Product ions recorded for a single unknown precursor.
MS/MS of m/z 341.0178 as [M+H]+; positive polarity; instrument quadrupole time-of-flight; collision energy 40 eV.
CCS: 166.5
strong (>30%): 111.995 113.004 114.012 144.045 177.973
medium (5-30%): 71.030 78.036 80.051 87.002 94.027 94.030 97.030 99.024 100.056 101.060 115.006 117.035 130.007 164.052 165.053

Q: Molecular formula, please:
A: C11H11ClF2N2O4S
Q: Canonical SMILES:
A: c1(S(=O)(=O)N2CCC(F)(F)C(C(=O)O)C2)cncc(Cl)c1
